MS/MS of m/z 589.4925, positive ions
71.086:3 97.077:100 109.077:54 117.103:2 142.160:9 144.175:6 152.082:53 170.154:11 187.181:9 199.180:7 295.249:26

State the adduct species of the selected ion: [2M+H]+. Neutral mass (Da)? 294.2420. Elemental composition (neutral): C16H30N4O. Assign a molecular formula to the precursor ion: C32H61N8O2+. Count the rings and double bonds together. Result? 4. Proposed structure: Cc1n[nH]c(C)c1CNC(=O)N(CC(C)C)CC(C)(C)C. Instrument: Bruker timsTOF Pro 2. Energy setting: 60 eV. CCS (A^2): 253.4.
